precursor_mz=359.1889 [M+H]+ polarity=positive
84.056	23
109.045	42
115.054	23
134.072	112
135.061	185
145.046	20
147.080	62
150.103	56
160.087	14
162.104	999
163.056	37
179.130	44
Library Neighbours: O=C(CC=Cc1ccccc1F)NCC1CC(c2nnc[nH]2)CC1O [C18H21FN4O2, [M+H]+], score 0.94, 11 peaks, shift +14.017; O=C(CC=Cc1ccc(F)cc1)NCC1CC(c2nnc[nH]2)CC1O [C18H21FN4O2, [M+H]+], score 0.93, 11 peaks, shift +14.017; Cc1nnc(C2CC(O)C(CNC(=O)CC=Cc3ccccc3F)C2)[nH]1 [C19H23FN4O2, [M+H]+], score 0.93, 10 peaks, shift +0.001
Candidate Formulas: C13H29Cl2FN6 (+0.4 ppm), C11H25ClF2N8O (+2.3 ppm), C19H23FN4O2 (+3.1 ppm), C17H22F4N4 (+10.0 ppm); 58 CHNOPSFCl formulas within 10 ppm
Formula: C19H23FN4O2
Fragments: 150.103 C8H12N3+; 147.080 C10H11O+; 135.061 C9H8F+
Groups: amide, alcohol, benzene ring, aryl fluoride
Smiles: Cc1nnc(C2CC(O)C(CNC(=O)CC=Cc3ccc(F)cc3)C2)[nH]1
Instrument: Bruker timsTOF Pro 2
Collision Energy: 40 eV
Ccs: 193.2
